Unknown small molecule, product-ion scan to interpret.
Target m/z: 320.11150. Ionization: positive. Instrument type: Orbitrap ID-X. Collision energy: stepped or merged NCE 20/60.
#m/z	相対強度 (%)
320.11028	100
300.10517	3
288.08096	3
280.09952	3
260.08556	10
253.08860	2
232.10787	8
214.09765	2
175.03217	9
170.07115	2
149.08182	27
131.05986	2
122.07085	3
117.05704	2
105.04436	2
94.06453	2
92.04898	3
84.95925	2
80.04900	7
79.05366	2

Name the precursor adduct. [M+H]+. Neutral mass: 319.1045. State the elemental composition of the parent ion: C15H13F3N5+. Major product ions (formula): 300.10517 C15H12F2N5+; 280.09952 C15H11FN5+. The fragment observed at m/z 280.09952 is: C15H11FN5+. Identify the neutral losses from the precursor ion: FH (hydrogen fluoride) to 300.10517. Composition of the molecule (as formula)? C15H12F3N5. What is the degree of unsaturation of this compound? 11. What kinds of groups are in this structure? aniline nitrogen, benzene ring, pyrimidine, trifluoromethyl. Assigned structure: FC(F)(F)c1cccc(Nc2c3c(nc4ncnn24)CCC3)c1. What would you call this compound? N-(3-(trifluoromethyl)phenyl)-6,7-dihydro-5H-cyclopenta(d)(1,2,4)triazolo(1,5-a)pyrimidin-8-amine.
